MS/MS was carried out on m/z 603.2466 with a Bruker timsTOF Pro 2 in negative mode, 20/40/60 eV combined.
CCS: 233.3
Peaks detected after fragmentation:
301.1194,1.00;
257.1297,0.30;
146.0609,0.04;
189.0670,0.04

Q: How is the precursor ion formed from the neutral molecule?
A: [2M-H]-
Q: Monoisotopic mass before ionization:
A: 302.1267
Q: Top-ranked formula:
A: C16H18N2O4
Q: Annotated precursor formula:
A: C32H35N4O8-
Q: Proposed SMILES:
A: CC1(C(=O)O)CCN(C(=O)c2ccc3c(c2)CCC(=O)N3)C1
